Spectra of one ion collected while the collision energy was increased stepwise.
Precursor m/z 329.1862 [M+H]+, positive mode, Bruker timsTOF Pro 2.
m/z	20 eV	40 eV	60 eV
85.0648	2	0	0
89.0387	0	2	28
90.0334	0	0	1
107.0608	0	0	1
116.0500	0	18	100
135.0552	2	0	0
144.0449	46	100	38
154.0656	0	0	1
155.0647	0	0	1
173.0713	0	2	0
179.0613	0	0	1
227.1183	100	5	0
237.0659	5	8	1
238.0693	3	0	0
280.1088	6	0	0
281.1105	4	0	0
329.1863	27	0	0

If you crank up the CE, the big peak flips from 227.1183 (C14H15N2O+) to 116.0500 (C8H6N+).
Assign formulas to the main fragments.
227.1183 C14H15N2O+, 144.0449 C9H6NO+, 116.0500 C8H6N+, 89.0387 C7H5+
Which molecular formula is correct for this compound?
C19H24N2O3
Proposed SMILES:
Cc1cc(C#N)ccc1C(=O)N1CCC(OCC2CCCO2)CC1
